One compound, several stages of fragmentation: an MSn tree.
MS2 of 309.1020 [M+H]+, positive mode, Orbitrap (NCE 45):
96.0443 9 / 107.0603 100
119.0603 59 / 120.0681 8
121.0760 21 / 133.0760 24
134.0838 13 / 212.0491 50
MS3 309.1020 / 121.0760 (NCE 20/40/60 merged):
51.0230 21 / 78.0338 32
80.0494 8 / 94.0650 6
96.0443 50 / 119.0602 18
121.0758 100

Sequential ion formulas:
C13H17N4O3S+, minus C6H8N2O3S gives C7H9N2+
What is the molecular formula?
C13H16N4O3S
Any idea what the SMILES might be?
Cc1noc(C)c1S(=O)(=O)NC1CN(c2ccccn2)C1
